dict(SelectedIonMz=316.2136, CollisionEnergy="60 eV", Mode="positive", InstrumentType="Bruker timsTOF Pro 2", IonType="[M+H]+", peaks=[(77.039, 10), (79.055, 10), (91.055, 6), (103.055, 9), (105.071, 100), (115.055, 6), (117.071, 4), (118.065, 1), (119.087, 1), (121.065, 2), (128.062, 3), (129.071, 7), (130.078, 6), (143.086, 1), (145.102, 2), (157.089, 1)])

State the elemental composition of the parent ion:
C17H26N5O+
What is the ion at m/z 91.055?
C7H7+
Loss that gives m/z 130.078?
C7H16N5O
Which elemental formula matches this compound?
C17H25N5O
What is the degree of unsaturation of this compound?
8
Functional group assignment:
amide; benzene ring
Structure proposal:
CC(C)(C)c1nnnn1CC(=O)NC(C)Cc1ccccc1C
